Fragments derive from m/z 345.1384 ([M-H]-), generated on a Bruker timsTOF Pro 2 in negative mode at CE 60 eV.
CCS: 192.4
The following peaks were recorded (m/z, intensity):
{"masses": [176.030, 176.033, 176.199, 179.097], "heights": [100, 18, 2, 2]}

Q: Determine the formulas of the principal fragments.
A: 176.030 C8H6N3S-
Q: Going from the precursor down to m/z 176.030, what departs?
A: C9H15NO2
Q: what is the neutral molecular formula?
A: C17H22N4O2S
Q: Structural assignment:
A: CCC(NC(=O)Nc1nc(-c2ccccc2)ns1)C1CCOCC1
Q: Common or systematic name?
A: 1-[1-(oxan-4-yl)propyl]-3-(3-phenyl-1,2,4-thiadiazol-5-yl)urea
